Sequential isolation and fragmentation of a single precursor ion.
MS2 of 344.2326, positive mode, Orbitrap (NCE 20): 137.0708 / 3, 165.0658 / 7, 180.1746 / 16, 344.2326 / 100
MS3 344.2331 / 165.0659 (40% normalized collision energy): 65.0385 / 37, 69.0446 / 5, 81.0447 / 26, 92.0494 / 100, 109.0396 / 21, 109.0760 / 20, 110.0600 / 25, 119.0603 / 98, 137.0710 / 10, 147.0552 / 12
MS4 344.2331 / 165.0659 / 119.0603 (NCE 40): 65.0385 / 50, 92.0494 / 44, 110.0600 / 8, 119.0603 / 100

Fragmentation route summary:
C20H30N3O2+, minus C12H21N gives C8H9N2O2+, minus CH2O2 gives C7H7N2+
Question: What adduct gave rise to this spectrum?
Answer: [M+H]+
Question: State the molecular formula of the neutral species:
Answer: C20H29N3O2
Question: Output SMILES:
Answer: CN(CC12CC3CC(CC(C3)C1)C2)C(=O)c1cn[nH]c1C1CCOC1
